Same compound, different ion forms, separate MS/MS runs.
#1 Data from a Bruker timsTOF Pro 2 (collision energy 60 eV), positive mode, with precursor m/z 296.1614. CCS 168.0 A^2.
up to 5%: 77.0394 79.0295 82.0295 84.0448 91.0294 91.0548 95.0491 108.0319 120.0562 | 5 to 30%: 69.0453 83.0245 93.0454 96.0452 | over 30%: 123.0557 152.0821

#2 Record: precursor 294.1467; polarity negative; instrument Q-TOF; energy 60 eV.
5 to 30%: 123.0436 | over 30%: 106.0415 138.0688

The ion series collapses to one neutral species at 295.1541 from 296.1614 as [M+H]+, 295.1540 from 294.1467 as [M-H]-.
- Chemical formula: C14H21N3O4
- Major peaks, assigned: from the [M+H]+ precursor, 152.0821 C7H10N3O+, 123.0557 C6H7N2O+, 96.0452 C5H6NO+, 95.0491 C6H7O+, 93.0454 C5H5N2+
- Structure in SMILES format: COc1cc(C)nc(NCC(C(=O)O)C2CCOCC2)n1
